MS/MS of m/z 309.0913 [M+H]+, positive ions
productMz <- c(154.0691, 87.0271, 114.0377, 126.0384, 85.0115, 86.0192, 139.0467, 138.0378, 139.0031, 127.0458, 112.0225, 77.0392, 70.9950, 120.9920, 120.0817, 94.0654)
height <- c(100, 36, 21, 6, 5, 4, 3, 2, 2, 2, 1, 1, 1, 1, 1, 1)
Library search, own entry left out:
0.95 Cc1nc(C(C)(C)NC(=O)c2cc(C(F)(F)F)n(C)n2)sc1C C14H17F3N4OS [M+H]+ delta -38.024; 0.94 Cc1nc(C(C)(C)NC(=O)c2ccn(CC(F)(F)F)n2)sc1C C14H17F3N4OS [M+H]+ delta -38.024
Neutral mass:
308.0831
Formulas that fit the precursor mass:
C14H16N2O4S (+3.1 ppm), C12H19ClFN2O2P (-5.3 ppm), C7H8F4N10 (-9.5 ppm), C10H20Cl2F2N2O2 (-9.6 ppm); 65 CHNOPSFCl formulas within 10 ppm
What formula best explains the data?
C14H16N2O4S
Q: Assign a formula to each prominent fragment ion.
154.0691 C8H12NS+; 114.0377 C5H8NS+
Molecular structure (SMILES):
Cc1nc(C(C)(C)NC(=O)c2cc(C(=O)O)co2)sc1C
Instrument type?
Bruker timsTOF Pro 2
CE:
60 eV
CCS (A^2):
173.9
